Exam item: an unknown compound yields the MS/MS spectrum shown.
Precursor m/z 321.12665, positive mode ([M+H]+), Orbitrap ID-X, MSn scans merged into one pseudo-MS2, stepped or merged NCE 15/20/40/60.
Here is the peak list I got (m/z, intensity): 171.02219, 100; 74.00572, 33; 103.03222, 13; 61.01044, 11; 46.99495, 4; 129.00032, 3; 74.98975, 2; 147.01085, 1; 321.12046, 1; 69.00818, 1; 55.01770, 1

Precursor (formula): C16H21N2O3S+
Label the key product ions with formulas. 171.02219 C6H7N2O2S+, 46.99495 CH3S+
Candidate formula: C16H20N2O3S
What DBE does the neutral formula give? 8
functional_groups: thioether, benzene ring, pyrimidine
Assigned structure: CCCOc1ccc(Cc2c(O)nc(SC)[nH]c2=O)cc1C
